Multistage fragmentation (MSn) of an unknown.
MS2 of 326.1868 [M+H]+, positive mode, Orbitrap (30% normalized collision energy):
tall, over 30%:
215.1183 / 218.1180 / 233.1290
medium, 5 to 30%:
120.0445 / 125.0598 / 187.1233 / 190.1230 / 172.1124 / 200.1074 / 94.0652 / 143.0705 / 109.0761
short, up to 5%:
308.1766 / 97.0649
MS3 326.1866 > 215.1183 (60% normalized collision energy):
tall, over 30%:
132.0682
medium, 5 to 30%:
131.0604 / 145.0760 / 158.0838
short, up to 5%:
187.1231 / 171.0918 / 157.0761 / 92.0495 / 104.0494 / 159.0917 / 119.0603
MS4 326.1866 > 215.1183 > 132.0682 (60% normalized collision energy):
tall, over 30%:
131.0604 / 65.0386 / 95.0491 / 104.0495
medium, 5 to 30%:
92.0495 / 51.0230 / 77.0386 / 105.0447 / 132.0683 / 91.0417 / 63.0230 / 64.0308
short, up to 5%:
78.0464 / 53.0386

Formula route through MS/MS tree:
C19H24N3O2+ -(C6H9NO)-> C13H15N2O+ -(C5H7O)-> C8H8N2+
- Write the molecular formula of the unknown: C19H23N3O2
- Please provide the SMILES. Nc1ccccc1NC(=O)CCCCCC(=O)Nc1ccccc1
